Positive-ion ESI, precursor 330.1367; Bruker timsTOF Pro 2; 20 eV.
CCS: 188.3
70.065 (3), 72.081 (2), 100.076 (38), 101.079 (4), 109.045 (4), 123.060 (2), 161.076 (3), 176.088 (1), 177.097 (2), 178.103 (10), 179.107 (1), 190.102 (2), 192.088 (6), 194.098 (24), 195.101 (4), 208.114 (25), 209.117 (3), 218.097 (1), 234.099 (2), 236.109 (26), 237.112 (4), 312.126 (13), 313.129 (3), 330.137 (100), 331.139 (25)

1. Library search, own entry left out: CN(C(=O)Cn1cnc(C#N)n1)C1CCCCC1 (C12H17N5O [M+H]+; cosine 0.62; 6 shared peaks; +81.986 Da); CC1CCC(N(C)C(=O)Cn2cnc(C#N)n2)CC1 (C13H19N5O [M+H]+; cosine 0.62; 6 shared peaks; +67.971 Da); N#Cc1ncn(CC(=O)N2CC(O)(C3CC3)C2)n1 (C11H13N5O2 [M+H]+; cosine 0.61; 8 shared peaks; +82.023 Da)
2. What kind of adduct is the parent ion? [M+H]+
3. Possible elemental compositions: C16H16FN5O2 (+1.9 ppm), C8H21ClFN9S (-5.8 ppm), C11H19N7O3S (+7.3 ppm), C11H23NO10 (-8.4 ppm), C14H24N3O2PS (-9.9 ppm); 45 CHNOPSFCl formulas within 10 ppm
4. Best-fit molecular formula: C16H16FN5O2
5. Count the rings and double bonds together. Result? 11
6. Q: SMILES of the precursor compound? CC1CN(C(=O)Cn2cnc(C#N)n2)CC(c2ccc(F)cc2)O1
7. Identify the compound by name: 1-{2-[2-(4-fluorophenyl)-6-methylmorpholin-4-yl]-2-oxoethyl}-1H-1,2,4-triazole-3-carbonitrile
